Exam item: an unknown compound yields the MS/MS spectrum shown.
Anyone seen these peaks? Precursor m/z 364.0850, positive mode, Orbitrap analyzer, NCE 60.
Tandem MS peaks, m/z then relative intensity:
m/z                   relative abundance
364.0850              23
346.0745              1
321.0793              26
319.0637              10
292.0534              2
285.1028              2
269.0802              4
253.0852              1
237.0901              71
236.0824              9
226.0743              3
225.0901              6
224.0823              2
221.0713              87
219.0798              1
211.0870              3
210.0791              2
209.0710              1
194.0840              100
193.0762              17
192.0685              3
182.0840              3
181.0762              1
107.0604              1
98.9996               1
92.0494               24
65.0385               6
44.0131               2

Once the [M+H]+ adduct is accounted for, M = 364.0850 - 1.0073 = 363.0777 Da.
Of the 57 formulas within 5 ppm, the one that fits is C20H14ClN3O2 (+0.7 ppm, RDBE 15).
My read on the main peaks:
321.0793 C19H14ClN2O+, loss of isocyanic acid (CHNO)
319.0637 C19H12ClN2O+, loss of formamide (or NH3 + CO) (CH3NO)
221.0713 C14H9N2O+, loss of C6H6ClNO
194.0840 C13H10N2+, loss of C7H5ClNO2
193.0762 C13H9N2+, loss of C7H6ClNO2
We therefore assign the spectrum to NC(=O)c1ccc2nc(-c3ccc(Oc4ccc(Cl)cc4)cc3)[nH]c2c1, a compound of formula C20H14ClN3O2.
Ontology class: Organoheterocyclic compounds > Benzimidazoles > Phenylbenzimidazoles
